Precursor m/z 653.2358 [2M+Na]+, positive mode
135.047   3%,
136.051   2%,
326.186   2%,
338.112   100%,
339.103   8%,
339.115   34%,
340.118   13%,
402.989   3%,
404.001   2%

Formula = C16H17N3O4
Fragments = 338.112 C16H17N3NaO4+
Smiles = CC1(c2nc(Cc3ccc4c(c3)OCO4)no2)CCCNC1=O
Name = 3-{3-[(1,3-dioxaindan-5-yl)methyl]-1,2,4-oxadiazol-5-yl}-3-methylpiperidin-2-one
Instrument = Bruker timsTOF Pro 2
Collision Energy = 40 eV
Ccs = 228.4
